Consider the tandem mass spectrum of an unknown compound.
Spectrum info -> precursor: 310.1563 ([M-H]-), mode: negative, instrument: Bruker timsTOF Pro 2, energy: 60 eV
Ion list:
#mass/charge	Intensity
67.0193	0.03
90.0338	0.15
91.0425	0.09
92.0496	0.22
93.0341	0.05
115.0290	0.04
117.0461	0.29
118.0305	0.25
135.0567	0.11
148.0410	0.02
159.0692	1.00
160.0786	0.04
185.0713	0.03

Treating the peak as [M-H]- leaves a neutral of 310.1563 + 1.0073 = 311.1636 Da.
Taking C18H21N3O2 from the 26 candidates at 10 ppm (+0.6 ppm error, RDBE 10).
Which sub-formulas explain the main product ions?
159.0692 C10H9NO-, loss of C8H11N2O
118.0305 C7H4NO-, loss of C11H16N2O
117.0461 C7H5N2-, loss of C11H15NO2
92.0496 C6H6N-, loss of C12H14N2O2
90.0338 C6H4N-, loss of C12H16N2O2
Proposed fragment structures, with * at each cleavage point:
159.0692 *c1ccc(NC(=O)C2CC2)cc1
92.0496 *c1ccc(C)n1C
90.0338 *Nc1ccc(*)cc1
Final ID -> Cc1ccc(CNC(=O)c2ccc(NC(=O)C3CC3)cc2)n1C | C18H21N3O2
